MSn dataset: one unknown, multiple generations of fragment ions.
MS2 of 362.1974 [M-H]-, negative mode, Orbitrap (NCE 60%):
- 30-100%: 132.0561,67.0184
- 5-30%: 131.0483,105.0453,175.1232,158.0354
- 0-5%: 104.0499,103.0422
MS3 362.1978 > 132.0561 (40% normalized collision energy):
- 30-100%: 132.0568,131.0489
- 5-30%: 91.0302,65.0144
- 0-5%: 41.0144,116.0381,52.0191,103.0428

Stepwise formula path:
C21H24N5O- -(C14H18N2O)-> C7H6N3-
1. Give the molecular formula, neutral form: C21H25N5O
2. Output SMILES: O=C(Nc1ccc2[nH]ncc2c1)C1CCn2c(cnc2C2CCCCC2)C1
